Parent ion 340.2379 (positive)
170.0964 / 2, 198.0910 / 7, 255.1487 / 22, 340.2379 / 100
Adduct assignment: [M+H]+. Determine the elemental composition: C21H29N3O. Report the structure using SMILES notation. Cc1ccc(-n2cccc2CC(=O)NCCCN2CCCCC2)cc1. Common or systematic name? 2-[1-(4-METHYLPHENYL)-1H-PYRROL-2-YL]-N-[3-(PIPERIDIN-1-YL)PROPYL]ACETAMIDE. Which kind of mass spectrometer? Orbitrap ID-X. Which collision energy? 20% (normalized).
